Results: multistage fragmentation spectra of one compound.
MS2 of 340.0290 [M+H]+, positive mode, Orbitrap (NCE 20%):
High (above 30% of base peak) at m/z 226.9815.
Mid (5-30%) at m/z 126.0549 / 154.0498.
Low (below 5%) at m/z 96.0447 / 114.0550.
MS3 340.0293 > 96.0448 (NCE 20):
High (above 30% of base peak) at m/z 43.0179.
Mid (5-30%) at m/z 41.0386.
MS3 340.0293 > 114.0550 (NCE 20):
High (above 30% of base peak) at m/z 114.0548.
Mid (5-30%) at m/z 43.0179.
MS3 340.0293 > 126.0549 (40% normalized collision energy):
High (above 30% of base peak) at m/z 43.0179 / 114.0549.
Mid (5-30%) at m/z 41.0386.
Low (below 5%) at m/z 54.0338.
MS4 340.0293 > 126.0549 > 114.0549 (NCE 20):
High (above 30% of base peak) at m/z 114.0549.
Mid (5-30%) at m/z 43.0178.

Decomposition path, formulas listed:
C13H15BrN3O3+ -(C8H9BrN2O2)-> C5H6NO+
C13H15BrN3O3+ -(C8H7BrN2O)-> C5H8NO2+
C13H15BrN3O3+ -(C7H7BrN2O)-> C6H8NO2+ -(C)-> C5H8NO2+
FORMULA: C13H14BrN3O3
SMILES: C(=O)(COCc1cc(C)on1)N(C)c1ccc(Br)cn1
